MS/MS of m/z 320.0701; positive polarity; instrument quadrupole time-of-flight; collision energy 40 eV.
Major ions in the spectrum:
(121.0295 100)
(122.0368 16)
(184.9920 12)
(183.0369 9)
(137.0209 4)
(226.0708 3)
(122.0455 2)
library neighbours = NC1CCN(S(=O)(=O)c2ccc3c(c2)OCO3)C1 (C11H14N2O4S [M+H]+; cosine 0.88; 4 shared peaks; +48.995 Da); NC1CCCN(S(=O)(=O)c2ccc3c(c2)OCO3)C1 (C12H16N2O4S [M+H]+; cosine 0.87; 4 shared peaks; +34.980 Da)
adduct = [M+NH4]+
formula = C14H10N2O4S
fragments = 184.9920 C7H5O4S+, 121.0295 C7H5O2+
smiles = N#Cc1ccccc1NS(=O)(=O)c1ccc2c(c1)OCO2
